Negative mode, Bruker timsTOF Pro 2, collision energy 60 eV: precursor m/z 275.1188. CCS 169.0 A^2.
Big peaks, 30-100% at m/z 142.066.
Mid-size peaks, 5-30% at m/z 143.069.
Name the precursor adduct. [M-H]-. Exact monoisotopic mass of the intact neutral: 276.1263. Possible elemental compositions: C18H16N2O (-0.7 ppm), C10H18ClFN6 (-1.7 ppm), C15H17FN2O2 (-4.8 ppm), C8H17FN8S (-7.3 ppm); 20 CHNOPSFCl formulas within 10 ppm. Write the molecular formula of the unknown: C18H16N2O. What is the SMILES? O=C(CCc1cccnc1)Nc1cccc2ccccc12. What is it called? N-(naphthalen-1-yl)-3-(pyridin-3-yl)propanamide.
